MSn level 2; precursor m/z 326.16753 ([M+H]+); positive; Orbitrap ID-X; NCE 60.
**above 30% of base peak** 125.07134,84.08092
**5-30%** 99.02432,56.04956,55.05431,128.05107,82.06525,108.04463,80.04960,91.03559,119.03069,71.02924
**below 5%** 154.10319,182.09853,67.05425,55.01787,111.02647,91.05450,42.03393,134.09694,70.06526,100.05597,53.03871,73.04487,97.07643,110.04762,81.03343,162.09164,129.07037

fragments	125.07134 C6H9N2O+; 99.02432 C5H4FO+; 84.08092 C5H10N+
formula	C16H21F2N3O2
smiles	C1(F)(F)CC(C(=O)N2CCC(Oc3ncc(CC)cn3)CC2)C1
